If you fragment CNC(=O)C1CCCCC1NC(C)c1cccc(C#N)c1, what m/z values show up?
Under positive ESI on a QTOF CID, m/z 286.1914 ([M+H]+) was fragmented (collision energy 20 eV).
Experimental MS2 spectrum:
mass/charge height
286.192 100
157.134 74
126.092 38
130.065 23
140.107 16
255.150 14
139.123 8
83.086 4
